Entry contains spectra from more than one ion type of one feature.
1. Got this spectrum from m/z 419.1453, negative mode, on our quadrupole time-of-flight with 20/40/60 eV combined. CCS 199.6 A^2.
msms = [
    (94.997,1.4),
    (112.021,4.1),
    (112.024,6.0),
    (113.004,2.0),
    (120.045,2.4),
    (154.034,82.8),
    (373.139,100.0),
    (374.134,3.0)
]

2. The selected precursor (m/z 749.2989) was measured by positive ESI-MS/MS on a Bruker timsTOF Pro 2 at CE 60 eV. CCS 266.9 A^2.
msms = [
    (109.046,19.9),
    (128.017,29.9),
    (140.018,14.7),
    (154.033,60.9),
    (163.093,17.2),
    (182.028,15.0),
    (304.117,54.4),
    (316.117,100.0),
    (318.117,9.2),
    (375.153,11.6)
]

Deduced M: 374.1471 from 419.1453 as [M+HCOO]-, 374.1458 from 749.2989 as [2M+H]+.
Deduce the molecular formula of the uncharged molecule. C20H23FN2O2S. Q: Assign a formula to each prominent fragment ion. from the [M+HCOO]- precursor, 373.139 C20H22FN2O2S-; 154.034 C7H8NOS-. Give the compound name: 5-(acetamidomethyl)-N-{[1-(4-fluorophenyl)cyclopentyl]methyl}thiophene-2-carboxamide. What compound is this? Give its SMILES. CC(=O)NCc1ccc(C(=O)NCC2(c3ccc(F)cc3)CCCC2)s1.
